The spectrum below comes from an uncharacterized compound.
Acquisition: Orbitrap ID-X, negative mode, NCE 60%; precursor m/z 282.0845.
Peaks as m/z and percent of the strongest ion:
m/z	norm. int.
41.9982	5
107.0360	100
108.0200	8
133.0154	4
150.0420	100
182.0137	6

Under [M-H]-, neutral M equals 282.0845 + 1.0073 = 283.0918 Da.
Of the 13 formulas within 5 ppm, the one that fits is C10H13N5O5 (+0.4 ppm, RDBE 7).
Interpreting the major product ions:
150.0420 C5H4N5O-, loss of an anhydropentose (C5H8O4)
133.0154 C5HN4O-, loss of C5H11NO4
107.0360 C4H3N4-, loss of C6H9NO5
41.9982 CNO-, loss of C9H12N4O4; cyanate
Which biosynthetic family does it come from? Carbohydrates > Nucleosides
Anyone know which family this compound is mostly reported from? Euphorbiaceae
Identity: isoguanosine, C10H13N5O5, structure Nc1[nH]c(=O)nc2c1ncn2C1OC(CO)C(O)C1O.
